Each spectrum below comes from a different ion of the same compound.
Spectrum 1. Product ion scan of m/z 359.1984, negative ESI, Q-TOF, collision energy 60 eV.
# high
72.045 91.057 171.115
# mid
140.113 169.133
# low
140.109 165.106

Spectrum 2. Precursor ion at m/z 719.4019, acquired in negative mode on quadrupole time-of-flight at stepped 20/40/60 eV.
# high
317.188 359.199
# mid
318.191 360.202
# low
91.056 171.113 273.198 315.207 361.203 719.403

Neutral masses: 360.2057 from 359.1984 as [M-H]-; 360.2046 from 719.4019 as [2M-H]-.
1. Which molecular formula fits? C20H28N2O4
2. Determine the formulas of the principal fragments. from the [M-H]- precursor, 171.115 C8H15N2O2-; 140.109 C8H14NO-; 91.057 C7H7-; 72.045 C3H6NO-
3. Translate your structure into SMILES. CC(=O)N(CC(=O)O)C1CCCN(C(=O)CCCc2ccccc2)CC1
4. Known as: 2-{N-[1-(4-phenylbutanoyl)azepan-4-yl]acetamido}acetic acid
